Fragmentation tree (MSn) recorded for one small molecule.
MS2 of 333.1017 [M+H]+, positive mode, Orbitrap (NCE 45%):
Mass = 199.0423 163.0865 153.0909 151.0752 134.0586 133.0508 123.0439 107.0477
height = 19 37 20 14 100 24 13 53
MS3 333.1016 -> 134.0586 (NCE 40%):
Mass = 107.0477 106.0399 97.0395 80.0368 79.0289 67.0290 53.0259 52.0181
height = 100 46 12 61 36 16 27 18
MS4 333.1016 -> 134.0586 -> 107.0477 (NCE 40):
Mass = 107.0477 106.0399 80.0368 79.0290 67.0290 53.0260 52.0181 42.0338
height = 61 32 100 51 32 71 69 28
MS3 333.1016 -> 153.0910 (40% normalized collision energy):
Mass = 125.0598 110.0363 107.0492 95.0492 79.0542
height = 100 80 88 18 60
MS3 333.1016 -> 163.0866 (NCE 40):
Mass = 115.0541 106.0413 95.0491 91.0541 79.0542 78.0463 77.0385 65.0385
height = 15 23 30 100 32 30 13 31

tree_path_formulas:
C15H17N4O3S+ -(C9H11O3S)-> C6H6N4+ -(CHN)-> C5H5N3+
{"formula": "C15H16N4O3S", "smiles": "c1cc(S(=O)(=O)Nc2cnc3ccnn3c2)cc(C)c1OCC"}
